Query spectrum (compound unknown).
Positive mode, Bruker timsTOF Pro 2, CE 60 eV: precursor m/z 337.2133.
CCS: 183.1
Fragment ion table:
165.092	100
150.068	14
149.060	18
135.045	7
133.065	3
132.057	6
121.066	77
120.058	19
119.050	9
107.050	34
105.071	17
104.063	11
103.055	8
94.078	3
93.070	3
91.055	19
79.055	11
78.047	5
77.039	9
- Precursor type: [M+H]+
- Formula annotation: C18H28N2O4
- Give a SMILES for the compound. C1CC(OC)(C(=O)N(C)Cc2cc(OC)c(OC)cc2C)CCN1
